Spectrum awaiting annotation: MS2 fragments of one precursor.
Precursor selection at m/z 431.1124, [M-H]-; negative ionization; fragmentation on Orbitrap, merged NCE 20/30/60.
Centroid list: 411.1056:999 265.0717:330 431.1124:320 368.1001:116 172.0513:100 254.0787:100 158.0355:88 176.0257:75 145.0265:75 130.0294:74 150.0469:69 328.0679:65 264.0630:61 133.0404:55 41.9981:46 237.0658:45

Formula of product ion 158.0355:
C8H4N3O-
Predicted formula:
C21H16F4N4O2
Compound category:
Benzene and substituted derivatives / Trifluoromethylbenzenes
Identify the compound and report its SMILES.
CC1=C(C(=O)Nc2cc3cn[nH]c3cc2F)C(c2ccc(C(F)(F)F)cc2)CC(=O)N1
